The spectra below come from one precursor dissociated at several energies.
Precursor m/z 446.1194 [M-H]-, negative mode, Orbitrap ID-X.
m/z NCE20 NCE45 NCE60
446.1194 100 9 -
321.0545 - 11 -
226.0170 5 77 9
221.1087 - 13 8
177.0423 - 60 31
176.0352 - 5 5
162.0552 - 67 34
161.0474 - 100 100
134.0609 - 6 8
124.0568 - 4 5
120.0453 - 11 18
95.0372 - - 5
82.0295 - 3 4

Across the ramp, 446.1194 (C21H21FN3O5S-) is the base peak at the low end and 161.0474 (C9H7NO2-) at the high end.
{"fragments": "321.0545 C14H13N2O5S-, 226.0170 C9H8NO4S-, 162.0552 C9H8NO2-, 161.0474 C9H7NO2-, 120.0453 C7H6NO-", "formula": "C21H22FN3O5S", "smiles": "Cc1ccc(NC(=O)C2CCCN2S(=O)(=O)c2cc3c(cc2C)NC(=O)CO3)cc1F"}
